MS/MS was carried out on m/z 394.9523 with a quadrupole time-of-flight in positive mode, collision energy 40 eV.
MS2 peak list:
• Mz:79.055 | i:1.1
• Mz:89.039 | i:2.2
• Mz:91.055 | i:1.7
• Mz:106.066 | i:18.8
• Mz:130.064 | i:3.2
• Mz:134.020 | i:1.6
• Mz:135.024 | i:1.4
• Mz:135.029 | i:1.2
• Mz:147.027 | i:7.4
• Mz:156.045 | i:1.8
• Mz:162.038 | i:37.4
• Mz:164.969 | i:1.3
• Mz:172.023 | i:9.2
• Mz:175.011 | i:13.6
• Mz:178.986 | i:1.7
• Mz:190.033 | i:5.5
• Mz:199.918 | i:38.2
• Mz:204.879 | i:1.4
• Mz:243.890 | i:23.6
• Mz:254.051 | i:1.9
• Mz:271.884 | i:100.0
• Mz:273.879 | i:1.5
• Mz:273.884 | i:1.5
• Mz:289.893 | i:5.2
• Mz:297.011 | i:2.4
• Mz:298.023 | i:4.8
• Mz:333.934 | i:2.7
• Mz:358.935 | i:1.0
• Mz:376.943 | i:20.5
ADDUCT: [M+H]+
NEUTRAL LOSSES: H2O (water) to 376.943
FORMULA: C15H11BrN2O2S2
SMILES: O=C(Nc1cccc(CO)c1)c1csc(-c2cc(Br)cs2)n1
